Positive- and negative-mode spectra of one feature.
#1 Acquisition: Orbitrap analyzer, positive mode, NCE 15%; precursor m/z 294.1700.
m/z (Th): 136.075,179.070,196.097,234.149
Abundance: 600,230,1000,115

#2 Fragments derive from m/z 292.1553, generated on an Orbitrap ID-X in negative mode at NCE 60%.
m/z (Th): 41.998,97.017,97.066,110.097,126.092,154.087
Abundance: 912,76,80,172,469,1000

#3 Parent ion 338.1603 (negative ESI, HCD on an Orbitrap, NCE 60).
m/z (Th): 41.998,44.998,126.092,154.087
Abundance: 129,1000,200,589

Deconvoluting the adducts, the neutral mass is 293.1627 from 294.1700 as [M+H]+, 293.1626 from 292.1553 as [M-H]-, 293.1621 from 338.1603 as [M+HCOO]-.
Molecular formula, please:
C16H23NO4
Q: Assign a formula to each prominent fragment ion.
from the [M-H]- precursor, 154.087 C8H12NO2-; 126.092 C7H12NO-; 110.097 C7H12N-; 97.066 C6H9O-; 41.998 CNO-
Identify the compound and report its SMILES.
O=C(OC)C(Cc1ccc(O)cc1)NC(=O)CCCCC
Which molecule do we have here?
Defensamide
